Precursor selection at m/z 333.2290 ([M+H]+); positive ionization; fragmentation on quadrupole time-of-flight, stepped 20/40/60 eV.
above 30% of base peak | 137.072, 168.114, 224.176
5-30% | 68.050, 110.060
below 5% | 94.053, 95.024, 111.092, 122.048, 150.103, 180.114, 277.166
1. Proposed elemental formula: C18H28N4O2
2. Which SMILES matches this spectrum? Cc1noc(C)c1CN(C)C(=O)c1cc(C(C)C)n(C(C)(C)C)n1
3. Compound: 1-tert-butyl-N-[(3,5-dimethyl-1,2-oxazol-4-yl)methyl]-N-methyl-5-(propan-2-yl)-1H-pyrazole-3-carboxamide
